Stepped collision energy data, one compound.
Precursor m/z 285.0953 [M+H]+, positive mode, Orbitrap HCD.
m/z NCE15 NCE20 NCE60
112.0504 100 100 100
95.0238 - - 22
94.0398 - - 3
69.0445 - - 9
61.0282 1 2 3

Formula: C9H12N6O5
Class: Organooxygen compounds / Carbohydrates and carbohydrate conjugates
Smiles: Nc1ccn(C2OC(CO)(N=[N+]=[N-])C(O)C2O)c(=O)n1
Name: 4'-Azidocytidine
